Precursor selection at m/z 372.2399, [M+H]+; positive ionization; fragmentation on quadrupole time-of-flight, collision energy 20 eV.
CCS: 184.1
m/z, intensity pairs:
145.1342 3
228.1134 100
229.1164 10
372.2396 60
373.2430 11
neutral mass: 371.2321
formula: C20H29N5O2
fragments: 228.1134 C13H14N3O+
smiles: CN(C)CC1CN(C(=O)NCc2cc(N(C)C)nc3ccccc23)CCO1
